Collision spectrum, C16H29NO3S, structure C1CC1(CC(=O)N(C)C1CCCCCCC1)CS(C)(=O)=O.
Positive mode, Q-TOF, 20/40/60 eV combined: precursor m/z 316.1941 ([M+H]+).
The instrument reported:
1) 67.055/0.049 (C5H7+)
2) 69.070/0.232 (C5H9+)
3) 81.001/0.054 (CH5O2S+)
4) 83.049/0.060 (C5H7O+)
5) 84.057/0.038 (C5H8O+)
6) 85.065/0.027 (C5H9O+)
7) 111.118/0.083 (C8H15+)
8) 126.092/0.340 (C7H12NO+)
9) 142.160/0.024 (C9H20N+)
10) 147.048/0.220 (C6H11O2S+)
11) 175.043/0.245 (C7H11O3S+)
12) 188.074/0.024 (C8H14NO2S+)
13) 206.085/1.000 (C8H16NO3S+)
14) 208.083/0.070
15) 236.201/0.055 (C15H26NO+)
16) 316.194/0.618 (C16H30NO3S+)
Collision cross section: 174.8
